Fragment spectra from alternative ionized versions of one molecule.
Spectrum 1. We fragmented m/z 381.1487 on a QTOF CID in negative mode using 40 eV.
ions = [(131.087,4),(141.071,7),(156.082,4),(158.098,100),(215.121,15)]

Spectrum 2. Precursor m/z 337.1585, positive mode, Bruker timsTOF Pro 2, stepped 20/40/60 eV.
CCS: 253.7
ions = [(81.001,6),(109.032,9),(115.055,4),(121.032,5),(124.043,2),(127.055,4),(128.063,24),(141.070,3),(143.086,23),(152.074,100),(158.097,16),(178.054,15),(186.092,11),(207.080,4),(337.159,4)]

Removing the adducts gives 336.1505 from 381.1487 as [M+HCOO]-, 336.1512 from 337.1585 as [M+H]+.
Give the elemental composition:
C17H24N2O3S
Assign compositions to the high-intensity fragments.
from the [M+H]+ precursor, 178.054 C6H12NO3S+; 158.097 C11H12N+; 152.074 C5H14NO2S+; 143.086 C11H11+; 128.063 C10H8+
Q: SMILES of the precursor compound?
C1c2ccccc2C2C(CNC(=O)N(C)CCS(=O)(=O)CC)C12
